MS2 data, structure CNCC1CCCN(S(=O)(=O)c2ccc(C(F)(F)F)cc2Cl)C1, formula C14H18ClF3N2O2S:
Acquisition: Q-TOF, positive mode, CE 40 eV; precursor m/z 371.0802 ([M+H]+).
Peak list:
{"mzs": [82.065,84.081,96.081,97.089,178.988,206.994,242.950,244.966,271.977,285.992,340.039,371.081], "intensities": [13,3,12,13,21,24,88,3,7,100,33,34]}
